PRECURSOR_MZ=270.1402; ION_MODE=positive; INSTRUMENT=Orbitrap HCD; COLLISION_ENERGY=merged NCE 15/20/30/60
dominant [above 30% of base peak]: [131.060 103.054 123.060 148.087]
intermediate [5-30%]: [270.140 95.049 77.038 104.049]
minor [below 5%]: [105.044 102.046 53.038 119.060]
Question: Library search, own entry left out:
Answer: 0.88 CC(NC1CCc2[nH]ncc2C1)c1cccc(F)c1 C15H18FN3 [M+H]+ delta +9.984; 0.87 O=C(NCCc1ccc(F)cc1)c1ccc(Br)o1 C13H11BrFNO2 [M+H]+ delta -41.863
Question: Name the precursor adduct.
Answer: [M+H]+
Question: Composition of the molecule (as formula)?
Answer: C16H16FN3
Question: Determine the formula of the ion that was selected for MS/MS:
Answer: C16H17FN3+
Question: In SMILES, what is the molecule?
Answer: CC(NCc1ccc2cn[nH]c2c1)c1ccccc1F
